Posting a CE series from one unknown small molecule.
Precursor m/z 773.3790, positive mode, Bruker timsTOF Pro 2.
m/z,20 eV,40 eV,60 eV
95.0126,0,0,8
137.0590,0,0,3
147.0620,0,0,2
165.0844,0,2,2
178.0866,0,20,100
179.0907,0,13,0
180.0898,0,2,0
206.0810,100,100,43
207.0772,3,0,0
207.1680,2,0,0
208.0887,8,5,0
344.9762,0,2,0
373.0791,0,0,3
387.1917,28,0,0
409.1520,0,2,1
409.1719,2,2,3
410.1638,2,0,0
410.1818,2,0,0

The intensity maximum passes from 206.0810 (C11H12NO3+) at low energy to 178.0866 (C10H12NO2+) at high energy.
Adduct: [2M+H]+
Fragments: 387.1917 C21H27N2O5+; 206.0810 C11H12NO3+; 178.0866 C10H12NO2+
Formula: C21H26N2O5
Smiles: CCOc1ccc(CNC(=O)C2CCCCN2C(=O)c2ccco2)cc1OC
